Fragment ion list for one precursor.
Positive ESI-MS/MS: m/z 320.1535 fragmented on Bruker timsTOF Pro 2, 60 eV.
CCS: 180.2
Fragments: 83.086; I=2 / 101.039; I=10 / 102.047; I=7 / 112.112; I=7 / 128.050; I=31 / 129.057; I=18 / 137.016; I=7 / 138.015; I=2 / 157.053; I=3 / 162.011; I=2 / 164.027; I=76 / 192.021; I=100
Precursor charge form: [M+H]+
Neutral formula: C17H22ClN3O
Structure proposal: Cc1[nH]c2ccc(Cl)cc2c1C(=O)NCC1(C)CCCNC1
Name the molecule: 5-chloro-2-methyl-N-[(3-methylpiperidin-3-yl)methyl]-1H-indole-3-carboxamide
